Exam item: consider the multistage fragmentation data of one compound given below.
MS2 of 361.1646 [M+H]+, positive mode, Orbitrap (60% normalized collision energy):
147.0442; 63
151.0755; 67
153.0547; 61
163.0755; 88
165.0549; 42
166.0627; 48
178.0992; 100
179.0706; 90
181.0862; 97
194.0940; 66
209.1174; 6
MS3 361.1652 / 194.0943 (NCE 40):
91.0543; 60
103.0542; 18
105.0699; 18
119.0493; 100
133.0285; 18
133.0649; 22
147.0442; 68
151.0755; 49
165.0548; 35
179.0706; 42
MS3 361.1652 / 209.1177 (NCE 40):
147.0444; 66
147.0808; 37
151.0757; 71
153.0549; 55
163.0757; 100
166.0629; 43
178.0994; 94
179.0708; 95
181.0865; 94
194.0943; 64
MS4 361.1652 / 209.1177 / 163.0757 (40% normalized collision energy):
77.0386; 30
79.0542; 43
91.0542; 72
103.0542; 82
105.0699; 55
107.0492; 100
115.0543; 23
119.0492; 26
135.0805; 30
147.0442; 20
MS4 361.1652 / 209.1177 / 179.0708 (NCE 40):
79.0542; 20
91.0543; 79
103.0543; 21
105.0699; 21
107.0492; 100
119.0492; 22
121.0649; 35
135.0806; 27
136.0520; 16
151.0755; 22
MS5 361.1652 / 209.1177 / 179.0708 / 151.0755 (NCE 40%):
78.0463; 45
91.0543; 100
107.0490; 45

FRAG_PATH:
C20H25O6+, minus C9H11O3 gives C11H14O3+
C20H25O6+, minus C8H8O3 gives C12H17O3+, minus C2H6O gives C10H11O2+
C20H25O6+, minus C8H8O3 gives C12H17O3+, minus C2H6 gives C10H11O3+, minus CO gives C9H11O2+
Which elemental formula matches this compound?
C20H24O6
Likely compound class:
Benzenoids > Benzene and substituted derivatives > Phenylpropanes
Give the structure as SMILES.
COc1cc(C=O)ccc1OC(C)Cc1cc(OC)c(OC)c(OC)c1
